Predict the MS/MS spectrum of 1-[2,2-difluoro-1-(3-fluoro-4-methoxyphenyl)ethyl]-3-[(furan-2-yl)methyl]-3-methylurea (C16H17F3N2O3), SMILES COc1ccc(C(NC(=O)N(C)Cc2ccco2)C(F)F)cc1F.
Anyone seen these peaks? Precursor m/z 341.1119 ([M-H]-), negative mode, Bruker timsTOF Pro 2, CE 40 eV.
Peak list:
strong (>30%): 110.0617 [C6H8NO-]
medium (5-30%): 94.0303 [C5H4NO-] 136.0202 150.0121 191.0241 195.0126 206.0489
weak (<5%): 83.0507 [C5H7O-] 92.0499 [C6H6N-] 92.0523 149.0293 191.0303 214.0665
CCS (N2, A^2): 178.7
